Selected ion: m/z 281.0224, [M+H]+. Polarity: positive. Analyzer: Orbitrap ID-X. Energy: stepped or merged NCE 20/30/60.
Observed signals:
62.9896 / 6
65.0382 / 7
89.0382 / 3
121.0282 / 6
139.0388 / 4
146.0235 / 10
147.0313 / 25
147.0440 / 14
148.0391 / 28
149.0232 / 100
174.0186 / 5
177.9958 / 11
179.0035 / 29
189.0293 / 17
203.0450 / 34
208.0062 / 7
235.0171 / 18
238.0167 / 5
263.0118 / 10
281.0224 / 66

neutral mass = 280.0154
formula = C11H8N2O5S
smiles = O=C(O)CSc1nnc(-c2ccc3c(c2)OCO3)o1
